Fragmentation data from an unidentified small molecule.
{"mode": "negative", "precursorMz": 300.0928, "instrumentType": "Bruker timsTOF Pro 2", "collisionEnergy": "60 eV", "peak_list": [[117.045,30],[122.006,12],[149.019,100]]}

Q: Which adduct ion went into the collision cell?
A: [M-H]-
Q: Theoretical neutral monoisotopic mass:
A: 301.0997
Q: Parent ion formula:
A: C14H14N5OS-
Q: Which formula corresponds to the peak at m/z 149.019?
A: C7H5N2S-
Q: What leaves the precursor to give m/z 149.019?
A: C7H9N3O
Q: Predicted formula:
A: C14H15N5OS
Q: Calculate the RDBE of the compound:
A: 10
Q: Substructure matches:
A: urea, benzene ring, imidazole, thiazole
Q: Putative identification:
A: 1-(1,3-benzothiazol-2-yl)-3-[3-(1H-imidazol-1-yl)propyl]urea
Q: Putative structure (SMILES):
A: O=C(NCCCn1ccnc1)Nc1nc2ccccc2s1
